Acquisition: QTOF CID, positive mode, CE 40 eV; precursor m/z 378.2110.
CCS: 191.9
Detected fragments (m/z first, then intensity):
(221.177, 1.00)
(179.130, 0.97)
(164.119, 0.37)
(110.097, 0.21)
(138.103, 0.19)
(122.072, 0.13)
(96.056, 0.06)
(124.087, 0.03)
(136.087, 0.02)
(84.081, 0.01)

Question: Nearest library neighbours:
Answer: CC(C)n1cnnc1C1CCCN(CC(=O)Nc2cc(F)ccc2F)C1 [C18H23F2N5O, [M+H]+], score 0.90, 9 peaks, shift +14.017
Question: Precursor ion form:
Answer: [M+H]+
Question: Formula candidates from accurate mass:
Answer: C19H25F2N5O (+2.7 ppm), C13H28ClN9O2 (-4.6 ppm), C10H29ClFN9O3 (-7.6 ppm); 42 CHNOPSFCl formulas within 10 ppm
Question: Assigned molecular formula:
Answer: C19H25F2N5O
Question: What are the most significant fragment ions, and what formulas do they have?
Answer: 221.177 C12H21N4+, 179.130 C9H15N4+, 164.119 C9H14N3+, 124.087 C6H10N3+, 122.072 C6H8N3+, 110.097 C7H12N+, 96.056 C4H6N3+
Question: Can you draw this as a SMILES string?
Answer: CC(C(=O)Nc1cc(F)ccc1F)N1CCCC(c2nncn2C(C)C)C1
